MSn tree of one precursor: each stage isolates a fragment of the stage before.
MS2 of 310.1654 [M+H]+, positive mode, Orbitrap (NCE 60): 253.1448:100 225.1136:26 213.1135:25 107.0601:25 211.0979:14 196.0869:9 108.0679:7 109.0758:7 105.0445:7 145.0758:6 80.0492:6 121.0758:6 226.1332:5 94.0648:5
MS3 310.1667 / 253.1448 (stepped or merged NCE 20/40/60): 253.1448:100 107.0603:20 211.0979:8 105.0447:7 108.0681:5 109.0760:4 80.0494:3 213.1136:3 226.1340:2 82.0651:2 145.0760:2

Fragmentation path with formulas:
C17H20N5O+, minus C2H3NO gives C15H17N4+
1. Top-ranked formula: C17H19N5O
2. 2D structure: CC1=NOC(CNc2nc(-c3cccnc3)nc3c2CCC3)C1
